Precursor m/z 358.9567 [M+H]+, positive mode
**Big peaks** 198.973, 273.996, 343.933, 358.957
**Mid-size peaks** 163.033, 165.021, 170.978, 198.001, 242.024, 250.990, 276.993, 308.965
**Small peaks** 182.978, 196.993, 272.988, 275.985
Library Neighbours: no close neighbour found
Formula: C14H9Cl3N2OS
Neutral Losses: CH3 (a methyl radical) to 343.933
Class: Ethers
Groups: thioether, benzene ring, imidazole, aryl chloride
Name: Triclabendazole
Smiles: c1(Cl)cccc(Oc2cc3nc(SC)[nH]c3cc2Cl)c1Cl
Instrument: Orbitrap ID-X
Collision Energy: stepped or merged NCE 20/45/60
